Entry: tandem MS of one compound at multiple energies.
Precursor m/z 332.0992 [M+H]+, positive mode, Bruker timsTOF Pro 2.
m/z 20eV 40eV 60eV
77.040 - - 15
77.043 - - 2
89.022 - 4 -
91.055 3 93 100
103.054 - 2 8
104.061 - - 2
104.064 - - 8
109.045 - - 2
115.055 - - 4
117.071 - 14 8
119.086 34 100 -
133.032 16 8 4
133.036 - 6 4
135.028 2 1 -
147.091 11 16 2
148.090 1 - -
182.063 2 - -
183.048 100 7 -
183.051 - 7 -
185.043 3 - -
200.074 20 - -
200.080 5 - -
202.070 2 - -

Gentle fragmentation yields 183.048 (C9H11O2S+) as the main ion, while stronger fragmentation makes 91.055 (C7H7+) the main ion.
fragments: 200.074 C9H14NO2S+, 183.048 C9H11O2S+, 133.032 C5H9O2S+, 119.086 C9H11+, 117.071 C9H9+, 91.055 C7H7+, 77.040 C6H5+
formula: C14H21NO4S2
smiles: CCCc1ccc(S(=O)(=O)NC2(C)CCS(=O)(=O)C2)cc1
